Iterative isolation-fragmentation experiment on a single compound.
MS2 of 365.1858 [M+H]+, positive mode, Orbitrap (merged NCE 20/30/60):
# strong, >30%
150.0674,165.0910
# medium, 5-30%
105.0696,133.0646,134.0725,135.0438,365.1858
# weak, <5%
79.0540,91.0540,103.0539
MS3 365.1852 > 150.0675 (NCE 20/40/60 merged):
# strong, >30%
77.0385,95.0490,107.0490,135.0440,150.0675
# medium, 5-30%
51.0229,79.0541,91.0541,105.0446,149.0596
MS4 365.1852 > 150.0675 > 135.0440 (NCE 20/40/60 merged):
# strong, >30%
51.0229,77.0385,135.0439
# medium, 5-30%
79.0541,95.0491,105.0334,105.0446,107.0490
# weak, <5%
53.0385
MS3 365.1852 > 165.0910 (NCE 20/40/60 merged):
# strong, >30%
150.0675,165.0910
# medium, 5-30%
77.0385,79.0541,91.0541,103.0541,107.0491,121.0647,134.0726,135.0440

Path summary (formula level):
C22H25N2O3+ -(C13H15N2O)-> C9H10O2+ -(CH3)-> C8H7O2+
C22H25N2O3+ -(C12H12N2O)-> C10H13O2+
Question: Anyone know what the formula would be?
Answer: C22H24N2O3
Question: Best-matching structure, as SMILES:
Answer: COc1ccc(CCn2c(C)nc(=O)c(-c3ccccc3)c2C)cc1OC
Question: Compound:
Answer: 1-[2-(3,4-dimethoxyphenyl)ethyl]-2,6-dimethyl-5-phenyl-4(1H)-pyrimidinone
